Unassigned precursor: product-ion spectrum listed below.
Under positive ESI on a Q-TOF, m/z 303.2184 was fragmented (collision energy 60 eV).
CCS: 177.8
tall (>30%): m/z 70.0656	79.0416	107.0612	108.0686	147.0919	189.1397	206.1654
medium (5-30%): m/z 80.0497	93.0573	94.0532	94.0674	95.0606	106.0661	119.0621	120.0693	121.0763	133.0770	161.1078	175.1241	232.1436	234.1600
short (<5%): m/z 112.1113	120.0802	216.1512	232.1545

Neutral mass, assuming [M+H]+: 303.2184 - 1.0073 = 302.2111 Da.
9 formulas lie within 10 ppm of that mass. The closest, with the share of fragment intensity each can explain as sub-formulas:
C17H26N4O +1.5 ppm, 99%
C14H27FN4O2 -2.3 ppm, 39%
C15H31N2O2P -3.9 ppm, 49%
C10H23FN10 +6.6 ppm, 86%
C14H30N4OS -9.6 ppm, 33%
Note: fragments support C17H26N4O best. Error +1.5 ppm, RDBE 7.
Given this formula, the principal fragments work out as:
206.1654 C12H20N3+, loss of C5H7NO
189.1397 C12H17N2+, loss of C5H10N2O
147.0919 C9H11N2+, loss of C8H16N2O
108.0686 C6H8N2+, loss of C11H19N2O
107.0612 C6H7N2+, loss of C11H20N2O
79.0416 C5H5N+, loss of C12H22N3O
70.0656 C4H8N+, loss of C13H19N3O; pyrrolinium (proline/pyrrolidine immonium)
Best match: C(CC1CCN(c2ccncc2)CC1)NC(=O)C1CCCN1 [C17H26N4O]
